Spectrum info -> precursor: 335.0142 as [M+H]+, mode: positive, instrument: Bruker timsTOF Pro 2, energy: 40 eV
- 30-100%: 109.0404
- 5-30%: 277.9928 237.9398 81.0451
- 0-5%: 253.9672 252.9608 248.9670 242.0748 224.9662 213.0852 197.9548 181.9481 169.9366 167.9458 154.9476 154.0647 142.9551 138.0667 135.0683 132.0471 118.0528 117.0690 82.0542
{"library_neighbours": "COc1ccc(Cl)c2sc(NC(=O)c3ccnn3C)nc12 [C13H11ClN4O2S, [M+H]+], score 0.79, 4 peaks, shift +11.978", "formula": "C13H11BrN4O2", "rdbe": "10", "groups": "methoxy; benzene ring; pyrazole; aryl bromide", "smiles": "COc1ccc(Br)cc1-c1noc(-c2ccnn2C)n1"}
